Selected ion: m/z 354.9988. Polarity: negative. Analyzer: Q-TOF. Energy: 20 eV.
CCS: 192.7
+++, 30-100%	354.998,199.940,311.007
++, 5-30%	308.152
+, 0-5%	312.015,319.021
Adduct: [M-H]-
Formula: C14H13ClN2O3S2
Precursor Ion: C14H12ClN2O3S2-
Fragments: 311.007 C13H12ClN2OS2-, 199.940 C7H3ClNS2-
Rdbe: 9
Smiles: O=C(O)C1CCCN(C(=O)c2csc(-c3ccc(Cl)s3)n2)C1
Name: (3R)-1-[2-(5-chlorothiophen-2-yl)-1,3-thiazole-4-carbonyl]piperidine-3-carboxylic acid
